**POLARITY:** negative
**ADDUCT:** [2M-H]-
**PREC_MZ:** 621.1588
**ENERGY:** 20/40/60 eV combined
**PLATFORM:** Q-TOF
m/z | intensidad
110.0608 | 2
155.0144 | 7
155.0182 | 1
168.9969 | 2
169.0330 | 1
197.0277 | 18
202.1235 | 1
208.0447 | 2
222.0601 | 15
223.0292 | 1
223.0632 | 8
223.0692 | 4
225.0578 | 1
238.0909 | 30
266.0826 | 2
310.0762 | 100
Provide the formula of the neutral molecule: C14H17NO5S. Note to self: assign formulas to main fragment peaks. 310.0762 C14H16NO5S-; 238.0909 C12H16NO2S-; 222.0601 C11H12NO2S-. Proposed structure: CC(C(=O)O)N(C(=O)c1ccc(S(C)(=O)=O)cc1)C1CC1. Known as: 2-[N-cyclopropyl-1-(4-methanesulfonylphenyl)formamido]propanoic acid.
